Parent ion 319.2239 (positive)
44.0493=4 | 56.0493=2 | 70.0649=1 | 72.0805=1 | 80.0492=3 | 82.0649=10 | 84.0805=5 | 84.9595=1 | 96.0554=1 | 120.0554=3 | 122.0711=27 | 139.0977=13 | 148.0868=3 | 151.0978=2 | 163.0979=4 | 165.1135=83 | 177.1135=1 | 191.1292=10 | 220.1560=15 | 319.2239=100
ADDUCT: [M+H]+
NEUTRAL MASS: 318.2168
CANDIDATE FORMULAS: C16H26N6O (-0.6 ppm), C16H34N2S2 (+0.9 ppm), C11H26F4N6 (+3.5 ppm); 7 CHNOPSFCl formulas within 5 ppm
FORMULA: C16H26N6O
GROUPS: amide; tertiary amine; piperazine; pyrrolidine
SMILES: c1(N2CCN(CC(=O)N3CCCC3)CC2)ccc(N(C)C)nn1
INSTRUMENT: Orbitrap ID-X
COLLISION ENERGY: merged NCE 20/45/60
